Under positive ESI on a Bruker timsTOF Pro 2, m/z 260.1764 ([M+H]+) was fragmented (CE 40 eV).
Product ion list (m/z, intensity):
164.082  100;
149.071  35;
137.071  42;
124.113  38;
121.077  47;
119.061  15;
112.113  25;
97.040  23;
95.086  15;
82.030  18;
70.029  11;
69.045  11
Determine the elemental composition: C15H21N3O
Detected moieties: amide, pyrimidine
Putative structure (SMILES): CC1(C)CCCC1NC(=O)c1cnc(C2CC2)nc1
